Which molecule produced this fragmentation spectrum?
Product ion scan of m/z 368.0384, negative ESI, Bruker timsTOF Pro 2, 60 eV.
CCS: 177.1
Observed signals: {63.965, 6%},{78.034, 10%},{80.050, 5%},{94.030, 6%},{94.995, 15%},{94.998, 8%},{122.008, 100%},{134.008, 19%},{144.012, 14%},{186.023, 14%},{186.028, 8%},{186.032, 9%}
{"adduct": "[M-H]-", "precursor_ion": "C14H14N3O5S2-", "formula": "C14H15N3O5S2", "smiles": "CSc1cc(C(=O)O)ccc1NS(=O)(=O)c1cc(C(N)=O)n(C)c1"}
